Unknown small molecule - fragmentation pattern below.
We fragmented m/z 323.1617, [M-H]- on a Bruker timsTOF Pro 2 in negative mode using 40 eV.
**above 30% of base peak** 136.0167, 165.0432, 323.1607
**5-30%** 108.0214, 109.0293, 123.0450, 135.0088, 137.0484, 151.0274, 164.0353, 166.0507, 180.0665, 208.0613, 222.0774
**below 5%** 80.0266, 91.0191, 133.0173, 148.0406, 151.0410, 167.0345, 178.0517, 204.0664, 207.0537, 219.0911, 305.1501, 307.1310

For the [M-H]- case the neutral comes to 323.1617 + 1.0073 = 324.1690 Da.
Got 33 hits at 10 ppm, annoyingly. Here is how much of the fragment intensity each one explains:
C9H24N8O3S -0.7 ppm, 66%
C16H24N2O5 +1.4 ppm, 93%
C10H25N6O4P +4.6 ppm, 69%
C12H20N8O3 +9.7 ppm, 84%
Fragment-based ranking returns C16H24N2O5; error = +1.4 ppm, RDBE = 6.
Main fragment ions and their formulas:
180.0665 C9H10NO3-, loss of C7H13NO2
166.0507 C8H8NO3-, loss of C8H15NO2
165.0432 C8H7NO3-, loss of C8H16NO2
164.0353 C8H6NO3-, loss of C8H17NO2
136.0167 C7H4O3-, loss of C9H19N2O2
135.0088 C7H3O3-, loss of C9H20N2O2
108.0214 C6H4O2-, loss of C10H19N2O3
Interpreted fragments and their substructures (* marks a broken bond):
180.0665 *CNC(=O)c1ccc(OC)cc1O
166.0507 *NC(=O)c1ccc(OC)cc1O
165.0432 *NC(=O)c1ccc(OC)cc1O
164.0353 *NC(=O)c1ccc(OC)cc1O
So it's c1(O)cc(OC)ccc1C(=O)NCC(C)(O)CN1CCOCC1, which fits C16H24N2O5.
